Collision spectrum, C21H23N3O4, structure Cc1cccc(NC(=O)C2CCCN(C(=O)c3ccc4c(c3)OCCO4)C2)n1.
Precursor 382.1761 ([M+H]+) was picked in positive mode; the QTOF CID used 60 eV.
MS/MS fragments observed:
m/e | Rel. Int. | Annotation
:-: | :-: | :-:
163.0396 | 1000 | C9H7O3+
135.0446 | 423 | C8H7O2+
107.0131 | 338 | C6H3O2+
79.0543 | 52 | C6H7+
77.0387 | 34 | C6H5+
